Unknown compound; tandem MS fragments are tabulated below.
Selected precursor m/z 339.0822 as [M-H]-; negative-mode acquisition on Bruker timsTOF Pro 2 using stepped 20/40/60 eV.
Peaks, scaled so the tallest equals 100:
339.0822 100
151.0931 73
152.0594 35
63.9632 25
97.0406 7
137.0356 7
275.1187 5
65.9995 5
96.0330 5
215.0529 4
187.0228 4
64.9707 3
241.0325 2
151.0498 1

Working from [M-H]-: M = 339.0822 + 1.0073 = 340.0895 Da.
93 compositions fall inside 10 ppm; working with C15H17FN2O4S (+0.5 ppm; RDBE 8).
Fragment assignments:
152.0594 C7H8N2O2-, loss of C8H8FO2S
137.0356 C6H5N2O2-, loss of C9H11FO2S
97.0406 C4H5N2O-, loss of C11H11FO3S
96.0330 C4H4N2O-, loss of C11H12FO3S
63.9632 O2S-, loss of C15H16FN2O2
Cleaved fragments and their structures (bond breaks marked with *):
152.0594 *C(C)C(=O)Nc1cc(C)no1
97.0406 *Nc1cc(C)no1
96.0330 *Nc1cc(C)no1
Name: 2-[1-(4-fluorophenyl)ethanesulfonyl]-N-(3-methyl-1,2-oxazol-5-yl)propanamide; Formula: C15H17FN2O4S; SMILES: Cc1cc(NC(=O)C(C)S(=O)(=O)C(C)c2ccc(F)cc2)on1
